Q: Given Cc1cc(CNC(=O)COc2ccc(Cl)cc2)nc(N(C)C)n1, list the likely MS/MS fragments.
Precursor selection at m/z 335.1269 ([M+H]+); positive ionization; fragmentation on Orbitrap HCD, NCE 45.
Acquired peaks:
#1 208.132 : 113
#2 178.098 : 119
#3 177.090 : 235
#4 166.121 : 122
#5 165.114 : 999
#6 151.110 : 366
#7 150.103 : 164
#8 148.063 : 137
